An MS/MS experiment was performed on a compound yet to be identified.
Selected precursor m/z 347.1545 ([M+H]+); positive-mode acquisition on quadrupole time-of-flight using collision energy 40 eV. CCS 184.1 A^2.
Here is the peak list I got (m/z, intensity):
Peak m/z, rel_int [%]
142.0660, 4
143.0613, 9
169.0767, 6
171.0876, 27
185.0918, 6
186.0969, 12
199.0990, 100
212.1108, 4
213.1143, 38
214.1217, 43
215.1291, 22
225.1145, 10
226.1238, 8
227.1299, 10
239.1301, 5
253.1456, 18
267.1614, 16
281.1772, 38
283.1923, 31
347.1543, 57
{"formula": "C17H22N4O2S", "name": "7,7-dimethyl-4-[6-(phenylamino)pyrimidin-4-yl]-1lambda6,4-thiazepane-1,1-dione", "smiles": "C1(C)(C)CCN(c2cc(Nc3ccccc3)ncn2)CCS1(=O)=O"}
